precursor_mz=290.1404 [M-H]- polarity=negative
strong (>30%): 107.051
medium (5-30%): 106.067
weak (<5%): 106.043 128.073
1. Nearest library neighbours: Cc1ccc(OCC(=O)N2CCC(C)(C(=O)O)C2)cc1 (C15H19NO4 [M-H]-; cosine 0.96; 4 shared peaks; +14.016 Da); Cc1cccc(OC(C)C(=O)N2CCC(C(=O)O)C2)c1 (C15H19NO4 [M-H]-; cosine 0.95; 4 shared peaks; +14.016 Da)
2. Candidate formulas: C16H21NO4 (+2.1 ppm), C14H26FNS2 (-4.8 ppm), C17H22FNS (+6.8 ppm); 17 CHNOPSFCl formulas within 10 ppm
3. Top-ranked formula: C16H21NO4
4. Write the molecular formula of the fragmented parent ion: C16H20NO4-
5. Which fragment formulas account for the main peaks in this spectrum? 128.073 C6H10NO2-, 107.051 C7H7O-, 106.067 C7H8N-
6. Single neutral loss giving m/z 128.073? C10H10O2
7. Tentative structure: Cc1cccc(OC(C)C(=O)N2CCC(C)(C(=O)O)C2)c1
8. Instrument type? Bruker timsTOF Pro 2
9. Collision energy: 40 eV
10. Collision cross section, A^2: 171.0
